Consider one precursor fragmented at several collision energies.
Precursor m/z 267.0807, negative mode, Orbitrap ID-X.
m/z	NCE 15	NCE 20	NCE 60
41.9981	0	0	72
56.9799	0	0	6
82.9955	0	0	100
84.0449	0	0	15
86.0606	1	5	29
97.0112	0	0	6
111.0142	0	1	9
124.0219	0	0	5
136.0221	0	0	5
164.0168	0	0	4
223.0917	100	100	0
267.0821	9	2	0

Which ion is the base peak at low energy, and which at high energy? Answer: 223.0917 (C11H15N2OS-) and 82.9955 (C4H3S-), respectively.
adduct	[M-H]-
formula	C12H16N2O3S
smiles	CC1(C)C(=O)NCCN1Cc1ccsc1C(=O)O
name	3-[(2,2-dimethyl-3-oxopiperazin-1-yl)methyl]thiophene-2-carboxylic acid
